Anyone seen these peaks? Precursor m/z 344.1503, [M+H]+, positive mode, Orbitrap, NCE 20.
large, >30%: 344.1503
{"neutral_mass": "343.1433", "formula": "C20H17N5O", "smiles": "Cc1cncc(C(=O)Nc2cccc(-c3cn4cccc(C)c4n3)c2)n1"}
